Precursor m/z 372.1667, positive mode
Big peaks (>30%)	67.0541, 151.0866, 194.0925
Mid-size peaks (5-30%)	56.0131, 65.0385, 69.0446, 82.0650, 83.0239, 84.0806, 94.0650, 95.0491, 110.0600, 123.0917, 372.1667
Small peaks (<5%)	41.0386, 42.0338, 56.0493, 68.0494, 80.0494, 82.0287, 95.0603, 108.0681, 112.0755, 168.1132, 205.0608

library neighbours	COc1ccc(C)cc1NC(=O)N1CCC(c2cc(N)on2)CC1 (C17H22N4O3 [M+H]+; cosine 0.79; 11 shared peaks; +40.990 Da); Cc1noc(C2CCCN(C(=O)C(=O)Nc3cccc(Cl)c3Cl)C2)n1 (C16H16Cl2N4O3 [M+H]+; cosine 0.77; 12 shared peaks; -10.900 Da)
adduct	[M+H]+
candidate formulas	C18H21N5O4 (+0.2 ppm), C16H29ClF2NO2P (+0.5 ppm), C15H30FNO4S2 (-1.6 ppm), C14H28F2N3O2PS (-3.7 ppm), C17H26ClN3O4 (-4.7 ppm); 35 CHNOPSFCl formulas within 5 ppm
formula	C18H21N5O4
smiles	Cc1noc(C2CCN(C(=O)Nc3ccc4c(c3)NC(=O)C(C)O4)CC2)n1
instrument	Orbitrap ID-X, MSn scans merged into one pseudo-MS2
collision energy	merged NCE 15/20/40/60
